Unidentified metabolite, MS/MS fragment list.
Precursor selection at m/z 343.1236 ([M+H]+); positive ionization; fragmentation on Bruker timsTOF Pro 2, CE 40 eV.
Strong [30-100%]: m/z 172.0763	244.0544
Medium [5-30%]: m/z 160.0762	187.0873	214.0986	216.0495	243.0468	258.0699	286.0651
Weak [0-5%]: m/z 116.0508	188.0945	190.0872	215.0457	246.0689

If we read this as [M+H]+, the neutral should be 343.1236 - 1.0073 = 342.1163 Da.
75 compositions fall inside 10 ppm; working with C17H18N4O2S (+3.7 ppm; RDBE 11).
The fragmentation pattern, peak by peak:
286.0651 C14H12N3O2S+, loss of C3H7N
258.0699 C13H12N3OS+, loss of C4H7NO
246.0689 C12H12N3OS+, loss of C5H7NO
244.0544 C12H10N3OS+, loss of C5H9NO
214.0986 C12H12N3O+, loss of C5H7NOS
What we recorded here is N-cyclopropyl-2-({8-methoxy-5-methyl-[1,2,4]triazolo[4,3-a]quinolin-1-yl}sulfanyl)acetamide, with formula C17H18N4O2S and SMILES COc1ccc2c(C)cc3nnc(SCC(=O)NC4CC4)n3c2c1.
